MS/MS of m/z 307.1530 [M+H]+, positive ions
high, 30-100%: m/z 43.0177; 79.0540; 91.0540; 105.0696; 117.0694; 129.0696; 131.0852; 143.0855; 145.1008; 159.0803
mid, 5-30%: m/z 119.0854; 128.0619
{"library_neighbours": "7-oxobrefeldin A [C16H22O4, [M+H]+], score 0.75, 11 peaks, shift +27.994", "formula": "C17H22O5", "np_class": "Terpenoids / Sesquiterpenoids / Eudesmane sesquiterpenoids", "name": "(9a-hydroxy-3,8a-dimethyl-5-methylidene-2-oxo-4,4a,6,7,8,9-hexahydrobenzo[f][1]benzofuran-8-yl) acetate", "smiles": "C=C1CCC(OC(C)=O)C2(C)CC3(O)OC(=O)C(C)=C3CC12", "reported_from": "Smyrnium olusatrum, Smyrnium perfoliatum", "instrument": "Orbitrap ID-X", "collision_energy": "NCE 60"}
